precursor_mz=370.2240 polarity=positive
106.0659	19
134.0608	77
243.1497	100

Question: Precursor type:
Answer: [M+H]+
Question: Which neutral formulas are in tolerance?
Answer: C20H27N5O2 (+0.7 ppm), C17H31ClF3N3 (+2.3 ppm), C17H28FN5O3 (-2.4 ppm), C18H32N3O3P (-3.8 ppm), C13H32N5O5P (+7.1 ppm); 33 CHNOPSFCl formulas within 10 ppm
Question: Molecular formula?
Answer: C20H27N5O2
Question: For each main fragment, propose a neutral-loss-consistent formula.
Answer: 243.1497 C15H19N2O+; 134.0608 C8H8NO+; 106.0659 C7H8N+
Question: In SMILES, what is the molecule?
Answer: C1CC1C1CCN(Cc2ccc(C(N)=O)cc2)C1c1n[nH]c(=O)n1C(C)C
Question: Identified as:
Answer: 4-({3-cyclopropyl-2-[5-oxo-4-(propan-2-yl)-4,5-dihydro-1H-1,2,4-triazol-3-yl]pyrrolidin-1-yl}methyl)benzamide
Question: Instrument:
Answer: Bruker timsTOF Pro 2
Question: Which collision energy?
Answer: 40 eV
Question: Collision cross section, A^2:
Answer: 191.2
